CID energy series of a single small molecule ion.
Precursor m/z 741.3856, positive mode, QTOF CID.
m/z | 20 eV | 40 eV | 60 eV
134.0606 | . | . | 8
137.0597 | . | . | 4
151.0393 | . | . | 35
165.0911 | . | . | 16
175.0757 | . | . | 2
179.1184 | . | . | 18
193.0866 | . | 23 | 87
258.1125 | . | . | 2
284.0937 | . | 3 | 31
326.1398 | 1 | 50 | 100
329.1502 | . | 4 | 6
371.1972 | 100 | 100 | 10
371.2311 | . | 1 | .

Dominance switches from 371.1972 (C21H27N2O4+) to 326.1398 (C19H20NO4+) across the collision energy range.
adduct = [2M+H]+
fragments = 371.1972 C21H27N2O4+; 326.1398 C19H20NO4+; 284.0937 C16H14NO4+; 193.0866 C11H13O3+; 179.1184 C10H15N2O+; 165.0911 C10H13O2+; 151.0393 C8H7O3+
formula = C21H26N2O4
smiles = CCCOc1cc(OC)ccc1C(=O)Nc1cc(C(=O)NCC)ccc1C
